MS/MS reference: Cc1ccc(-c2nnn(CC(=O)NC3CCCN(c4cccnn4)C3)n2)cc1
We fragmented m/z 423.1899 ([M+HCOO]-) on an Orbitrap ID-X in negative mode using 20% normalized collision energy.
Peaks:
44.9977	72
116.0500	150
118.0657	39
173.0825	533	C9H9N4-
203.0930	58	C10H11N4O-
217.0722	33
377.1838	999	C19H21N8O-
